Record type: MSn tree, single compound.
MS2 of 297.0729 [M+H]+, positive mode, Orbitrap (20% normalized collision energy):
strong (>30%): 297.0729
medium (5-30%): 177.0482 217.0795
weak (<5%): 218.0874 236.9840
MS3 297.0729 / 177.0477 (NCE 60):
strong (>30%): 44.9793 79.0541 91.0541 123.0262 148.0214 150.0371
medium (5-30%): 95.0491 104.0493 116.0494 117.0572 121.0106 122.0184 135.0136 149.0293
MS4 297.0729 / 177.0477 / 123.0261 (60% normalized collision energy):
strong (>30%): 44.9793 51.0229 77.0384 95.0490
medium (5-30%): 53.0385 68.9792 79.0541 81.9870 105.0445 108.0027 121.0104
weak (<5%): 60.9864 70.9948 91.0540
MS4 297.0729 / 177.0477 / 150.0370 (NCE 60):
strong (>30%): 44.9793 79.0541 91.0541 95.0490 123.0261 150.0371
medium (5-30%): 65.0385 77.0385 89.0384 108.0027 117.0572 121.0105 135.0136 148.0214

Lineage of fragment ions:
C13H17N2O2S2+, minus C4H8O2S gives C9H9N2S+, minus C2H2N2 gives C7H7S+
C13H17N2O2S2+, minus C4H8O2S gives C9H9N2S+, minus CHN gives C8H8NS+
Neutral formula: C13H16N2O2S2. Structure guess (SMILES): Cc1cccc2nc(N3CCC(S(C)(=O)=O)C3)sc12.
